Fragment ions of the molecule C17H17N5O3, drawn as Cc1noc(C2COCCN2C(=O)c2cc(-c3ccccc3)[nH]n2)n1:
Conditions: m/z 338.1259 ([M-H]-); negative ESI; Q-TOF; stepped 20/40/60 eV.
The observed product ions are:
"peak_mz","intensity","Annotation"
"143.0613","100","C9H7N2-"
"168.0770","4","C7H10N3O2-"
"184.0661","12",""
"187.0514","89",""
"210.0659","34",""
"212.0480","3",""
"212.0828","57","C12H10N3O-"
"224.0813","13",""
"251.0939","6",""
"254.0974","12",""
"255.0912","6",""
"256.0724","8",""
"265.1073","3",""
"308.1086","4",""
"318.0948","3",""
"338.1271","71","C17H16N5O3-"
CCS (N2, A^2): 188.3
